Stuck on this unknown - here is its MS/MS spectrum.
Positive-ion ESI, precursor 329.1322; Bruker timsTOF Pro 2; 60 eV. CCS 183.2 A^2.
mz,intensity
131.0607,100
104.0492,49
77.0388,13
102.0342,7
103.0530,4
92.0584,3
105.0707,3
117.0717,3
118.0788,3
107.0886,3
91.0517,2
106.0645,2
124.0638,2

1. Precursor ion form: [M+H]+
2. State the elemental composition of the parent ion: C18H21N2O2S+
3. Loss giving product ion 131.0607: C10H14O2S
4. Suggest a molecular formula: C18H20N2O2S
5. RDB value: 10
6. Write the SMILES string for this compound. CC(C)(C)c1ccc(S(=O)(=O)N(CC#N)c2ccccc2)cc1
